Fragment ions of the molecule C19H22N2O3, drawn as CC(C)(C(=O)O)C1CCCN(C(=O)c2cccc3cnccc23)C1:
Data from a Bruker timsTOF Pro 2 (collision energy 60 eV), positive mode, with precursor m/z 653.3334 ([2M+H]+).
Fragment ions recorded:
156.0455 9, 158.0601 6, 170.1187 2, 327.1703 100
